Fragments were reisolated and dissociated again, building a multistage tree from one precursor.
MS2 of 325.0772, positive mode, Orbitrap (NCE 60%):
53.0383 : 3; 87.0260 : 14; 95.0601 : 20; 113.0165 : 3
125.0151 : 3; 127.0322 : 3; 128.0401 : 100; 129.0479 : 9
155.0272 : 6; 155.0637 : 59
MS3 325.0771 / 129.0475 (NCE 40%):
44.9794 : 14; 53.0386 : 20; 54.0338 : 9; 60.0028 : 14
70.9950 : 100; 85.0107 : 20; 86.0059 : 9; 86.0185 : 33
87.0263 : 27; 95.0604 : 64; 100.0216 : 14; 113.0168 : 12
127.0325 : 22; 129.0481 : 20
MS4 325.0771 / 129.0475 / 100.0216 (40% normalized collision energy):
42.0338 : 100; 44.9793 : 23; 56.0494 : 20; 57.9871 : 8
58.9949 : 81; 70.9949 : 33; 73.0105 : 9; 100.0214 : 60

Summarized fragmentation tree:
C15H18ClN2O2S+, minus C10H9ClO2 gives C5H9N2S+, minus CH3N gives C4H6NS+
{"adduct": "[M+H]+", "formula": "C15H17ClN2O2S", "smiles": "Cc1cc(Cl)ccc1OC(C)C(=O)Nc1nc(C)c(C)s1", "name": "2-(4-chloro-2-methylphenoxy)-N-(4,5-dimethyl-1,3-thiazol-2-yl)propanamide"}
